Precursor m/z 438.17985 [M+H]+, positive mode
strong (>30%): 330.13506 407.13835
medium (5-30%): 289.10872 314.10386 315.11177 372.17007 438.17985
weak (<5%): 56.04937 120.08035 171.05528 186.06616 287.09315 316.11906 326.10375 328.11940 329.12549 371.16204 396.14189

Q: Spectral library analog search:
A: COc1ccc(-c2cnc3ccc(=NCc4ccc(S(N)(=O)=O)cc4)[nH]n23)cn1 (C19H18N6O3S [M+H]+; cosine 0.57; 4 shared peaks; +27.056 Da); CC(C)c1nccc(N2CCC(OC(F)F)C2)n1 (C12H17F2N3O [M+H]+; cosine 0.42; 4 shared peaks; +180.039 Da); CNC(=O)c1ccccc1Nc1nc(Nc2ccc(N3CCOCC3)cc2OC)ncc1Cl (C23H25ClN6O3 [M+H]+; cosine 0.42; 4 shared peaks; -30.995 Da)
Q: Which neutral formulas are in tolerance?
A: C18H29ClFN3O6 (-0.7 ppm), C22H24ClN7O (-1.2 ppm), C20H34ClFNO2PS (+1.2 ppm), C16H29Cl2N7O3 (+3.8 ppm), C16H28FN5O6S (-4.3 ppm); 89 CHNOPSFCl formulas within 5 ppm
Q: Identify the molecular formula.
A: C22H24ClN7O
Q: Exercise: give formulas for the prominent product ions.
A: 407.13835 C21H20ClN6O+; 330.13506 C19H16N5O+; 314.10386 C18H12N5O+; 289.10872 C17H13N4O+; 120.08035 C8H10N+
Q: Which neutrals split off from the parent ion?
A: CH5N (methylamine) to 407.13835
Q: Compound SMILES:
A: CNC(=O)c1ccccc1Nc1nc(Nc2ccc(N3CCNCC3)cc2)ncc1Cl
Q: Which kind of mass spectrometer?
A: Orbitrap ID-X, MSn scans merged into one pseudo-MS2
Q: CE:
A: merged NCE 20/30/40/60
